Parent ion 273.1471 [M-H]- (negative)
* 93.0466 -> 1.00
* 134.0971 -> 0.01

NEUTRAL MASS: 274.1542
FORMULA: C13H18N6O
FRAGMENTS: 93.0466 C5H5N2-
NAME: 3-{[4-methyl-5-(propan-2-yl)-4H-1,2,4-triazol-3-yl]methyl}-1-(pyridin-3-yl)urea
SMILES: CC(C)c1nnc(CNC(=O)Nc2cccnc2)n1C
INSTRUMENT: Bruker timsTOF Pro 2
COLLISION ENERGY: 40 eV
CCS: 171.2
